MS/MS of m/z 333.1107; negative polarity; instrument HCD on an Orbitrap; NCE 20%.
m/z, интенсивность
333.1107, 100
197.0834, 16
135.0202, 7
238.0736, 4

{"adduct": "[M-H]-", "candidate_formulas": "C13H25ClF2O3S (-0.4 ppm), C17H14N6O2 (+0.5 ppm), C11H20Cl2N8 (-2.5 ppm), C16H18F4O3 (-3.7 ppm); 40 CHNOPSFCl formulas within 5 ppm", "formula": "C17H14N6O2", "smiles": "Cn1nc(-c2ccccc2)c2c(NC(=O)c3cncc(O)c3)[nH]nc21"}
